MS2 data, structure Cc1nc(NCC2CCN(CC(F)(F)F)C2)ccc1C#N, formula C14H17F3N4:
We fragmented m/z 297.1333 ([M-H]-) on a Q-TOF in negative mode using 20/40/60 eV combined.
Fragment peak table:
91.030=4
132.057=20 = C7H6N3-
172.088=3 = C10H10N3-
237.115=4 = C14H13N4-
257.122=18 = C14H14FN4-
277.128=95 = C14H15F2N4-
297.134=100 = C14H16F3N4-
CCS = 170.0
